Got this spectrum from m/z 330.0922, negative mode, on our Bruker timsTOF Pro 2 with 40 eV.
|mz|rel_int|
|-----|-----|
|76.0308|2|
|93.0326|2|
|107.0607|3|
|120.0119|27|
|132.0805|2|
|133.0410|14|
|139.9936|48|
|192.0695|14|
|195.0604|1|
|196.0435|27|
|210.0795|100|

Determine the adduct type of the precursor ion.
[M-H]-
Empirical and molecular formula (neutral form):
C16H17N3O3S
Enter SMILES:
Cc1cccnc1NC(=O)c1ccc(S(=O)(=O)NC2CC2)cc1
